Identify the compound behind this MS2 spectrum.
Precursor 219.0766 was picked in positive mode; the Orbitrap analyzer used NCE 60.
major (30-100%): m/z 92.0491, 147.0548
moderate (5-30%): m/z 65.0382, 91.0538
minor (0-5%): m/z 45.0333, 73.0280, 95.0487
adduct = [M+H]+
formula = C11H10N2O3
groups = carboxylic acid; benzene ring
smiles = O=C(O)CCn1ncc(=O)c2ccccc21
